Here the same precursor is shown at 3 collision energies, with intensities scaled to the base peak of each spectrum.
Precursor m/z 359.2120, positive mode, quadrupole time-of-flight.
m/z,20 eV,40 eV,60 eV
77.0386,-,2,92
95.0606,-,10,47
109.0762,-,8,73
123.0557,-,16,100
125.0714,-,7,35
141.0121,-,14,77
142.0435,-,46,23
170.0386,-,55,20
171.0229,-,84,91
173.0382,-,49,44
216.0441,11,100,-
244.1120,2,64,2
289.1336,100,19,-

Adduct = [M+H]+
Formula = C16H30N4O3S
Smiles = CCN(CC)S(=O)(=O)c1c(C)nn(CC(=O)NC(C)(C)CC)c1C
